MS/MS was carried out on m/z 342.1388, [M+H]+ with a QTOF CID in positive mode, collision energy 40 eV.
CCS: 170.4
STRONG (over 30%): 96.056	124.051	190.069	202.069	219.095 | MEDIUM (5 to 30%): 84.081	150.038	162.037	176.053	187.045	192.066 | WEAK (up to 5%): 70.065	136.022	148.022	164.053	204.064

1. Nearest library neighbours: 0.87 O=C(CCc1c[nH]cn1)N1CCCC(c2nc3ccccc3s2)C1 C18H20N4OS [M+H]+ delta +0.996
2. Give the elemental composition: C17H19N5OS
3. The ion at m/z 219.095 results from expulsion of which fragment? C5H5N3O
4. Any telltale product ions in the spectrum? 84.081 = tetrahydropyridinium (piperidine type)
5. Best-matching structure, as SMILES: O=C(CCc1nnc[nH]1)N1CCCC(c2nc3ccccc3s2)C1
